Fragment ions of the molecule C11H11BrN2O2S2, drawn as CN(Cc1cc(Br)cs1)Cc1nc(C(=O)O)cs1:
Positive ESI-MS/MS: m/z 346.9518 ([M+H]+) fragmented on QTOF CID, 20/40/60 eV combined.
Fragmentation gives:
96.004:7[C5H4S+] 174.922:100[C5H4BrS+] 185.039:3[C7H9N2O2S+] 217.964:5[C7H9BrNS+]
